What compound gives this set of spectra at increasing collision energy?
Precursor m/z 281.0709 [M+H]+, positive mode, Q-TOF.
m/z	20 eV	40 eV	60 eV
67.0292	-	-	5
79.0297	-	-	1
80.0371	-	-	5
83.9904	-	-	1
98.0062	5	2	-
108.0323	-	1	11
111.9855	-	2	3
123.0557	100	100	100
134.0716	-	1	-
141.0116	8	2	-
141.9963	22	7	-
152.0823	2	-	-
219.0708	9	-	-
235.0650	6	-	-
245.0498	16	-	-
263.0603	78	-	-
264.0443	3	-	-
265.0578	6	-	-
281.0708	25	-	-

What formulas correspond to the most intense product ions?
263.0603 C11H11N4O2S+; 245.0498 C11H9N4OS+; 141.9963 C5H4NO2S+; 123.0557 C6H7N2O+; 108.0323 C5H4N2O+
Neutral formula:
C11H12N4O3S
In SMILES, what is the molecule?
CCc1cc(C(=O)NCc2nc(C(=O)O)cs2)n[nH]1
